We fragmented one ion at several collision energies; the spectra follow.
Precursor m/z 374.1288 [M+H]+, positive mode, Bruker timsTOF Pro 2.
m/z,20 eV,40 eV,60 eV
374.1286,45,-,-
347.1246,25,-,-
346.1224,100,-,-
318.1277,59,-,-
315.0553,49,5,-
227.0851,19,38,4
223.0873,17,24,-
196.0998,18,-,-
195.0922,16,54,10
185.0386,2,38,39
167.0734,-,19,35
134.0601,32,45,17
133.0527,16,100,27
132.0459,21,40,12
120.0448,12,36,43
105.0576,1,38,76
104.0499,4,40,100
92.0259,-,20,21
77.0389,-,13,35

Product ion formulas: 315.0553 C14H11N4O3S+; 227.0851 C10H15N2O2S+; 134.0601 C8H8NO+; 132.0459 C8H6NO+; 120.0448 C7H6NO+; 105.0576 C7H7N+; 104.0499 C7H6N+; 77.0389 C6H5+. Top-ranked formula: C17H19N5O3S. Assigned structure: CC(C)NS(=O)(=O)c1ccc(NC(=O)Cn2nnc3ccccc32)cc1. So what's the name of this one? 2-(1H-1,2,3-benzotriazol-1-yl)-N-{4-[(propan-2-yl)sulfamoyl]phenyl}acetamide.
